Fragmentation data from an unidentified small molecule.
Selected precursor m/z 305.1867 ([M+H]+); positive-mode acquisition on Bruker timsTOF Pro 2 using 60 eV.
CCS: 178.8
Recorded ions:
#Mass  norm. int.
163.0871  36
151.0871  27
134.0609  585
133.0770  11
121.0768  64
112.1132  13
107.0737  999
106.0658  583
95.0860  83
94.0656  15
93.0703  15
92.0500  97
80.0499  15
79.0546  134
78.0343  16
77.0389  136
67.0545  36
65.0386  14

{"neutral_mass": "304.1787", "precursor_ion": "C17H25N2O3+", "fragments": "134.0609 C8H8NO+, 121.0768 C7H9N2+, 107.0737 C7H9N+, 106.0658 C7H8N+, 95.0860 C7H11+, 92.0500 C6H6N+, 79.0546 C6H7+, 77.0389 C6H5+", "formula": "C17H24N2O3", "rdbe": "7", "groups": "ester; amide; methoxy; pyridine", "smiles": "COC(=O)C1(CNC(=O)Cc2ccc(C)nc2)CCCCC1"}
